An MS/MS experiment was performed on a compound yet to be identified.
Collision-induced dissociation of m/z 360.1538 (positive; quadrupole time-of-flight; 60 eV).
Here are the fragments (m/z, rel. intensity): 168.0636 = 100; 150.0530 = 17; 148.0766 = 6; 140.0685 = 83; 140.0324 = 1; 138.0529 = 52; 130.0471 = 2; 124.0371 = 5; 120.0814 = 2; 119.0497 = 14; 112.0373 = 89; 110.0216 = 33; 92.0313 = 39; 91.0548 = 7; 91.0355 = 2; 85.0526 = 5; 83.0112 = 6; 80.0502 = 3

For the [M+H]+ case the neutral comes to 360.1538 - 1.0073 = 359.1465 Da.
Taking C16H20F3N3O3 from the 71 candidates at 10 ppm (+2.4 ppm error, RDBE 7).
Sub-formulas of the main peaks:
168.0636 C6H9F3NO+, loss of C10H12N2O2
150.0530 C6H7F3N+, loss of C10H14N2O3
140.0685 C5H9F3N+, loss of C11H12N2O3
138.0529 C5H7F3N+, loss of C11H14N2O3
119.0497 C8H7O+, loss of C8H14F3N3O2
112.0373 C3H5F3N+, loss of C13H16N2O3
110.0216 C3H3F3N+, loss of C13H18N2O3
92.0313 C3H4F2N+, loss of C13H17FN2O3
83.0112 C2H2F3+, loss of C14H19N3O3
Substructures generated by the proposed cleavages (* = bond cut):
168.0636 *C1COCCN1CC(F)(F)F
119.0497 *Cc1cccc(C(*)=O)c1
112.0373 *CN(*)CC(F)(F)F
110.0216 *CN(*)CC(F)(F)F
Final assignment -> N-{[3-(methylcarbamoyl)phenyl]methyl}-4-(2,2,2-trifluoroethyl)morpholine-3-carboxamide, C16H20F3N3O3, CNC(=O)c1cccc(CNC(=O)C2COCCN2CC(F)(F)F)c1
